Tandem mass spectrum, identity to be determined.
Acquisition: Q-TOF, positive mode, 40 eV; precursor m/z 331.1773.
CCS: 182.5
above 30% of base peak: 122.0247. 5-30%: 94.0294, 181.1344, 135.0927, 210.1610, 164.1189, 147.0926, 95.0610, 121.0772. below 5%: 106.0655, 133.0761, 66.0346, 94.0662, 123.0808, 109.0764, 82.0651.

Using [M+H]+, the arithmetic 331.1773 - 1.0073 gives 330.1700 Da for M.
Got 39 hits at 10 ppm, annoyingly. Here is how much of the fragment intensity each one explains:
C14H23FN4O4 -0.9 ppm, 100%
C17H22N4O3 +2.5 ppm, 100%
C12H23ClN8O +5.1 ppm, 100%
C11H23N8O2P +5.6 ppm, 100%
Coverage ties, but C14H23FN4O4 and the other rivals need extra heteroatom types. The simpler C17H22N4O3 is right (+2.5 ppm; RDBE 9).
Peak-by-peak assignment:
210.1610 C11H20N3O+, loss of C6H3NO2
181.1344 C10H17N2O+, loss of C7H6N2O2
164.1189 C9H14N3+, loss of C8H9NO3
147.0926 C9H11N2+, loss of C8H12N2O3
135.0927 C8H11N2+, loss of C9H12N2O3
122.0247 C6H4NO2+, loss of C11H19N3O
94.0294 C5H4NO+, loss of C12H19N3O2
Result: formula C17H22N4O3, SMILES CCOCC1CN(C(=O)c2ccc(O)nc2)CC1c1cnn(C)c1
